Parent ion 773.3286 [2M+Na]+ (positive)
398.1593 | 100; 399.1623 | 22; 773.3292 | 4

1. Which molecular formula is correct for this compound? C21H21N5O2
2. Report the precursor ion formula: C42H42N10NaO4+
3. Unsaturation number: 14
4. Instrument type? Bruker timsTOF Pro 2
5. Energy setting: stepped 20/40/60 eV
6. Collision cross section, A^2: 277.2
